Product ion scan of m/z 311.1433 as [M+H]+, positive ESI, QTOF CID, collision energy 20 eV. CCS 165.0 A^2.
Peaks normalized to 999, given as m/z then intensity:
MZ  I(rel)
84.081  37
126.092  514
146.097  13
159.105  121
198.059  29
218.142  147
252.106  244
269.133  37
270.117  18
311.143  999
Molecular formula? C15H22N2O3S
Proper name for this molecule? N-{1-[2-(ethanesulfonyl)phenyl]piperidin-3-yl}acetamide
Structure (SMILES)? CCS(=O)(=O)c1ccccc1N1CCCC(NC(C)=O)C1
